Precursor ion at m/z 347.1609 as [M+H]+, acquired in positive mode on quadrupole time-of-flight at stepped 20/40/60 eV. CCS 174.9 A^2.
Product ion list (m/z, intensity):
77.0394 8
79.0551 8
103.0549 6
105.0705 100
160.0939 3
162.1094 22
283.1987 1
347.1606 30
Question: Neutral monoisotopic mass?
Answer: 346.1527
Question: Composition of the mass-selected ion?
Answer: C16H25F2N2O2S+
Question: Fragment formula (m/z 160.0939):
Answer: C8H12F2N+
Question: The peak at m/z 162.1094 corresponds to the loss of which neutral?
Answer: C8H11NO2S
Question: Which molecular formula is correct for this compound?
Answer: C16H24F2N2O2S
Question: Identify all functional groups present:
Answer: tertiary amine; sulfonamide; benzene ring; piperidine
Question: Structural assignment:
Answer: Cc1cccc(CS(=O)(=O)NCC2CCN(CC(F)F)CC2)c1
